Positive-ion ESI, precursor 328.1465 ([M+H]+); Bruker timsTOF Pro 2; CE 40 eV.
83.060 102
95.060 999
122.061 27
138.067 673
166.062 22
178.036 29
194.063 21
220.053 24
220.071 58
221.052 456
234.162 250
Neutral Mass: 327.1394
Formula: C15H19F2N3O3
Smiles: Cn1nccc1C(NC(=O)CC12CCCCC1C2(F)F)C(=O)O
